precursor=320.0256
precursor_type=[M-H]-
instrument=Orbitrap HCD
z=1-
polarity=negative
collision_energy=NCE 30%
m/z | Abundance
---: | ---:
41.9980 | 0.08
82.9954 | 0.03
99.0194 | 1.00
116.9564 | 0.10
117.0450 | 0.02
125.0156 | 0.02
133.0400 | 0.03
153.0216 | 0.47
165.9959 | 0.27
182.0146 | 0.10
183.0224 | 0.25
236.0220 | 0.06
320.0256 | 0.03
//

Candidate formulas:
C12H8FN5O3S (-1.0 ppm), C15H13ClNO3P (+2.2 ppm), C14H12ClN3O2S (-3.1 ppm), C8H11ClF3N3O5 (-3.3 ppm), C13H9FN3O4P (+4.4 ppm); 40 CHNOPSFCl formulas within 5 ppm
Formula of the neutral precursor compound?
C14H12ClN3O2S
Peak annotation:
236.0220 C10H7ClN3O2-; 165.9959 C7H4NO2S-; 153.0216 C7H6ClN2-; 99.0194 C3H3N2O2-; 41.9980 CNO-
If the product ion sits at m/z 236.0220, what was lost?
C4H4S
What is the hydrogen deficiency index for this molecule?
10
Which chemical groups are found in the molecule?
amide; benzene ring; thiophene; aryl chloride
Write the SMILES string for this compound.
O=C(CNC(=O)c1cccs1)NN=Cc1cccc(Cl)c1
